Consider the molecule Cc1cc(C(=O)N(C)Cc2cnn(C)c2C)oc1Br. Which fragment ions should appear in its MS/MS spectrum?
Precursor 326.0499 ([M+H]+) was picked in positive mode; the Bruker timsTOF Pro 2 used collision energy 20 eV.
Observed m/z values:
high [>30%]: 109.077 [C6H9N2+], 326.051 [C13H17BrN3O2+]
mid [5-30%]: 186.939 [C6H4BrO2+], 229.982 [C8H9BrNO2+], 255.013
low [<5%]: 122.061 [C7H8NO+], 176.095, 189.103
